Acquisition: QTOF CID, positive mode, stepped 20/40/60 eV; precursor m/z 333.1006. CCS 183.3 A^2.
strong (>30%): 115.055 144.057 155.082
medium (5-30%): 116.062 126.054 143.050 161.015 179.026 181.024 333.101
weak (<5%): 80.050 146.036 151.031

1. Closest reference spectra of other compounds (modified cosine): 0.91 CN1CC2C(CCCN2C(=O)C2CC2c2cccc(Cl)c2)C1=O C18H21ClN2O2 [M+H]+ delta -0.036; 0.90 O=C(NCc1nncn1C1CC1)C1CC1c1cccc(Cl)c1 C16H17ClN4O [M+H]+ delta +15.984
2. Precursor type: [M+H]+
3. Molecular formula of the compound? C17H17ClN2O3
4. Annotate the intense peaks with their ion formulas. 155.082 C7H11N2O2+; 116.062 C9H8+; 115.055 C9H7+
5. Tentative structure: O=C(C1CC1c1cccc(Cl)c1)N1CC(c2cc(CO)on2)C1
